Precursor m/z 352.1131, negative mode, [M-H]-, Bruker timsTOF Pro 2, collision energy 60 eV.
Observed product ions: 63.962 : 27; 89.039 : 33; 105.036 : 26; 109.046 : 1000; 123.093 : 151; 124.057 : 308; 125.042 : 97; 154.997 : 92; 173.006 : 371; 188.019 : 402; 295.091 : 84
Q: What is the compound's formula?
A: C16H20FN3O3S
Q: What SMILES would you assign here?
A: o1c(C)nnc1CC1CCC(NS(=O)(=O)c2cc(F)ccc2C)C1
